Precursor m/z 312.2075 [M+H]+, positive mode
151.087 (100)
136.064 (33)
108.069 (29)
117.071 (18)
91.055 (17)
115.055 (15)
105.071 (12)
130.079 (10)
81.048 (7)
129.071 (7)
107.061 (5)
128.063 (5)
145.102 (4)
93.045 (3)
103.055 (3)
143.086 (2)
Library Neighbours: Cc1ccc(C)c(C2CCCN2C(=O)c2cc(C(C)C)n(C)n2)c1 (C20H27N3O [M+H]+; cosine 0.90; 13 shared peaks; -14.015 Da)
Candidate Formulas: C19H25N3O (+1.5 ppm), C16H26FN3O2 (-2.2 ppm), C11H29N5O3S (+3.6 ppm), C9H26FN9S (-4.4 ppm), C13H27F2N3O3 (-5.9 ppm); 16 CHNOPSFCl formulas within 10 ppm
Formula: C19H25N3O
Fragments: 151.087 C8H11N2O+; 136.064 C7H8N2O+; 117.071 C9H9+; 108.069 C6H8N2+; 91.055 C7H7+
Rdbe: 9
Smiles: CC(C)c1cc(C(=O)NCC2CCCc3ccccc32)nn1C
Name: 1-methyl-5-(propan-2-yl)-N-[(1,2,3,4-tetrahydronaphthalen-1-yl)methyl]-1H-pyrazole-3-carboxamide
Instrument: Bruker timsTOF Pro 2
Collision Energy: 60 eV
Ccs: 177.2
